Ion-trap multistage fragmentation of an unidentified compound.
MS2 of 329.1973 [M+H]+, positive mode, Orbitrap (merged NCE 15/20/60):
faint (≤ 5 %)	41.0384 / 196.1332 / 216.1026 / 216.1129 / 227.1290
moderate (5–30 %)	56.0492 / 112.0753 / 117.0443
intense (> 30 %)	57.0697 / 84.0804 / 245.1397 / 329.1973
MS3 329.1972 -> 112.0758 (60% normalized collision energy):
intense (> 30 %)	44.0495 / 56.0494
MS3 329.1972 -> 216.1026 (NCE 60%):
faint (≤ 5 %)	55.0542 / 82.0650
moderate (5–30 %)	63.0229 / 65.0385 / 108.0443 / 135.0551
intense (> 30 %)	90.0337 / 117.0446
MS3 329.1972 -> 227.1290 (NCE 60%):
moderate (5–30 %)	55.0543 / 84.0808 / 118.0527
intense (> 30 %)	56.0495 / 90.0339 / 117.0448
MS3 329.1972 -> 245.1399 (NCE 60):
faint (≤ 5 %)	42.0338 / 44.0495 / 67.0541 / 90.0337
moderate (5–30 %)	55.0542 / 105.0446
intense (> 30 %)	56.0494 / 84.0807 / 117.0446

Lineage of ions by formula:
C18H25N4O2+ -(C12H15N3O)-> C6H10NO+
C18H25N4O2+ -(C5H10O2)-> C13H15N4+
C18H25N4O2+ -(C5H8O)-> C13H17N4O+
formula: C18H24N4O2
smiles: C1CCC(C(=O)NCc2ccnc(C#N)c2)CN1C(=O)C(C)CC
